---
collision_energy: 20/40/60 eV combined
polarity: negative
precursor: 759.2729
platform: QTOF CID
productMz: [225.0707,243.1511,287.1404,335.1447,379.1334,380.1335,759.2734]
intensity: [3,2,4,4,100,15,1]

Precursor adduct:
[2M-H]-
Proposed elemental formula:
C18H24N2O5S
Give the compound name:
3-{[3-(1,1-dioxo-1lambda6,2-thiazolidin-2-yl)-4-methylphenyl]carbamoyl}cyclohexane-1-carboxylic acid
Which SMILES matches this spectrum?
Cc1ccc(NC(=O)C2CCCC(C(=O)O)C2)cc1N1CCCS1(=O)=O
